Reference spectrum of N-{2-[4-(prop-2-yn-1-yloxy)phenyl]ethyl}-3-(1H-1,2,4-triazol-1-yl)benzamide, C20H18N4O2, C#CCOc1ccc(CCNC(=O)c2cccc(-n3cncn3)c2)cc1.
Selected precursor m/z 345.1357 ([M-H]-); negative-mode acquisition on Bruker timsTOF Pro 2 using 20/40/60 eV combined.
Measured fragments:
345.1359 100 C20H17N4O2-
318.1252 87
200.0706 93 C12H10NO2-
172.0519 29 C9H6N3O-
145.0658 13 C10H9O-
144.0563 13 C8H6N3-
106.0428 71
68.0260 15 C2H2N3-
CCS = 193.2
